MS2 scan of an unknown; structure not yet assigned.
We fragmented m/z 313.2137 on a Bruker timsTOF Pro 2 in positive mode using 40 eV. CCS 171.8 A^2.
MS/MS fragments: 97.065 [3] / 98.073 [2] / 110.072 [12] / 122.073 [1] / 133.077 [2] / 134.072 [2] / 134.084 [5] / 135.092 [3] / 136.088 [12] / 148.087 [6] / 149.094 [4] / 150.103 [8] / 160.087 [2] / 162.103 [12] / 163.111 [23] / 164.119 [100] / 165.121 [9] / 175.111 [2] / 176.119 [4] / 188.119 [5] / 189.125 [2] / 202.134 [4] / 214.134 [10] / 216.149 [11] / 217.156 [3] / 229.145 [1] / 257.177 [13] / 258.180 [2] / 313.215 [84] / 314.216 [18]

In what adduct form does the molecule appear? [M+H]+
Which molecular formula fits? C17H24N6
Unsaturation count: 9
Predicted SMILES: Cc1cc(N2CCC(Cc3nncn3C)CC2)nc(C2CC2)n1
Q: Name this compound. 2-cyclopropyl-4-methyl-6-{4-[(4-methyl-4H-1,2,4-triazol-3-yl)methyl]piperidin-1-yl}pyrimidine
